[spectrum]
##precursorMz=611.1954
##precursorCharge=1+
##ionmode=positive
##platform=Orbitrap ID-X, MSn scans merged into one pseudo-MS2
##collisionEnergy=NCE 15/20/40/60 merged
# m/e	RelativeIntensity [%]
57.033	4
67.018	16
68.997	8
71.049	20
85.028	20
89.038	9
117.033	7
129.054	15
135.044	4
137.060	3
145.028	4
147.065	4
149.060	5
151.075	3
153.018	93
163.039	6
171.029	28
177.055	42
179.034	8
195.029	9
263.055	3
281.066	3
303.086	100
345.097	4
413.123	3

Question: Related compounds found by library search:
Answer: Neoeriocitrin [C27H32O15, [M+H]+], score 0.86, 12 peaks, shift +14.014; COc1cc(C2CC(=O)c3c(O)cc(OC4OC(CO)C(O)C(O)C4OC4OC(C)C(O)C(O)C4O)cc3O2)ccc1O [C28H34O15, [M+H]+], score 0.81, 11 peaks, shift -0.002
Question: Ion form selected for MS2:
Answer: [M+H]+
Question: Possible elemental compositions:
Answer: C22H35FN6O9S2 (-1.6 ppm), C25H38Cl2F2N6OS2 (-2.0 ppm), C28H34O15 (-2.7 ppm), C18H34F3N8O8PS (-4.7 ppm); 449 CHNOPSFCl formulas within 5 ppm
Question: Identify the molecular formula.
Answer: C28H34O15
Question: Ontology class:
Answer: Flavonoid glycosides
Question: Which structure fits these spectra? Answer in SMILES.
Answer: c1(OC2OC(CO)C(O)C(O)C2OC2OC(C)C(O)C(O)C2O)cc(O)c2c(c1)OC(c1ccc(OC)c(O)c1)CC2=O
Question: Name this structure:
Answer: Neohesperidin
Question: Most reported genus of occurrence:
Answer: Citrus
